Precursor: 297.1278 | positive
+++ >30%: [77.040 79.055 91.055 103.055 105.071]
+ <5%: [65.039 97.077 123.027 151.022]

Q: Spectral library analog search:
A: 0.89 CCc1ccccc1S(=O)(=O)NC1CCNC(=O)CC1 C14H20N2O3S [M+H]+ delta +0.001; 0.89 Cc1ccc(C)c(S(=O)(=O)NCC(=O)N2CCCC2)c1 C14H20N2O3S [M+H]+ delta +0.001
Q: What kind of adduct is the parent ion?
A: [M+H]+
Q: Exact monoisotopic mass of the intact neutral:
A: 296.1195
Q: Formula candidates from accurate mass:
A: C10H19F2N4O2P (-2.9 ppm), C14H20N2O3S (+3.6 ppm), C12H22F2N2S2 (+4.3 ppm), C12H17FN6S (-4.8 ppm), C15H13FN6 (+6.6 ppm); 33 CHNOPSFCl formulas within 10 ppm
Q: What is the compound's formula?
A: C14H20N2O3S
Q: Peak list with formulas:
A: 105.071 C8H9+, 79.055 C6H7+, 77.040 C6H5+
Q: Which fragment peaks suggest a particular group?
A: 77.040 = phenyl
Q: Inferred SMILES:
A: Cc1ccc(C)c(S(=O)(=O)NC2C(=O)NCC2(C)C)c1
Q: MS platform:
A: Bruker timsTOF Pro 2
Q: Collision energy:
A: 60 eV
Q: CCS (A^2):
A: 166.2
